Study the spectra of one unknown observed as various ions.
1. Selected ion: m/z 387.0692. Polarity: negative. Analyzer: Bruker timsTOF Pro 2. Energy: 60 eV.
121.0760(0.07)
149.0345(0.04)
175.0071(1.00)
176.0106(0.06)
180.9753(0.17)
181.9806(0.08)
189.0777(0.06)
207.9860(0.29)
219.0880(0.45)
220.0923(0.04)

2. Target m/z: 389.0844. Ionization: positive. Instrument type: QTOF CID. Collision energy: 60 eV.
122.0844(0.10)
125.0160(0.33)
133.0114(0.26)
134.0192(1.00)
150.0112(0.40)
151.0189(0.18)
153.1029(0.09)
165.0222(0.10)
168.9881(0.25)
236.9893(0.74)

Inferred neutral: 388.0765 from 387.0692 as [M-H]-; 388.0771 from 389.0844 as [M+H]+
Empirical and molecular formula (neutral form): C18H17ClN4O2S. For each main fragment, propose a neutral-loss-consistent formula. from the [M-H]- precursor, 149.0345 C7H5N2O2-, 121.0760 C7H9N2-. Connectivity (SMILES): Cn1nccc1C1OCCC1C(=O)Nc1ncc(-c2ccc(Cl)cc2)s1.
